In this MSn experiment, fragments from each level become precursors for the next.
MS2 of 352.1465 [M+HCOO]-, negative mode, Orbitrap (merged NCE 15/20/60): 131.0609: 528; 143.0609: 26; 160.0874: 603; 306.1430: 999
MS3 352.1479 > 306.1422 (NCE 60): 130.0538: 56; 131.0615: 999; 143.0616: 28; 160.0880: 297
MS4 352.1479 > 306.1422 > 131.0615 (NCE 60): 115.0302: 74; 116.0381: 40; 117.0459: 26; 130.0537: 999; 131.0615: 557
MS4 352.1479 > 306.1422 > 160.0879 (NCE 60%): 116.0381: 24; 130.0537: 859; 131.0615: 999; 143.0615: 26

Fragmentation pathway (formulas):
C17H20F2N3O3- -(CH2O2)-> C16H18F2N3O- -(C8H11F2NO)-> C8H7N2-
C17H20F2N3O3- -(CH2O2)-> C16H18F2N3O- -(C7H8F2O)-> C9H10N3-
Write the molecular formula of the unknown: C16H19F2N3O. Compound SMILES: O=C(NCCc1nc2ccccc2[nH]1)C1CCCC(F)(F)C1.
